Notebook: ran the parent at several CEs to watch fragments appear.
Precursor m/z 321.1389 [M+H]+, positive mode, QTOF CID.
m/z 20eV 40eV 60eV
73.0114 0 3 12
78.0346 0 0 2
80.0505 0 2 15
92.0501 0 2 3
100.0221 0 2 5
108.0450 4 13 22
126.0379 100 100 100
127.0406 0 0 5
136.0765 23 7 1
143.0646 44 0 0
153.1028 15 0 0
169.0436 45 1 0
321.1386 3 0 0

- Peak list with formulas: 169.0436 C7H9N2OS+; 153.1028 C8H13N2O+; 143.0646 C6H11N2S+; 136.0765 C8H10NO+; 126.0379 C6H8NS+; 108.0450 C6H6NO+; 80.0505 C5H6N+
- Assigned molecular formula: C15H20N4O2S
- Connectivity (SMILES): CCOc1ncccc1CNC(=O)NC(C)c1nc(C)cs1
